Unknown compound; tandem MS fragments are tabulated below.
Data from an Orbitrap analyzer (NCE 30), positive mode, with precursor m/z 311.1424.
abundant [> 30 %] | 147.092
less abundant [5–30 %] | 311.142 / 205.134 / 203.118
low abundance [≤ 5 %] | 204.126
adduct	[M+H]+
neutral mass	310.1351
precursor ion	C15H23N2O3S+
fragments	205.134 C12H17N2O+; 204.126 C12H16N2O+; 203.118 C12H15N2O+; 147.092 C9H11N2+
formula	C15H22N2O3S
rdbe	6
groups	amide, aniline nitrogen, sulfonamide, benzene ring
smiles	CCC(=O)N1CCCc2cc(NS(=O)(=O)C(C)C)ccc21
